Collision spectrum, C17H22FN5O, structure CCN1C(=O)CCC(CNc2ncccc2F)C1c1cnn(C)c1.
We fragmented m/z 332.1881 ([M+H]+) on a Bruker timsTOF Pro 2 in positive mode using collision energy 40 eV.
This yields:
      m/z Abundance
   80.050         3
   94.065         8
   95.061        10
   96.025         6
  105.045         3
  121.077       100
  125.051        86
  133.076        62
  135.092         9
  147.092         6
  149.108         8
  163.087        36
  175.087         9
  208.145        64
  220.145         4
Ion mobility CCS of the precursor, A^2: 177.4
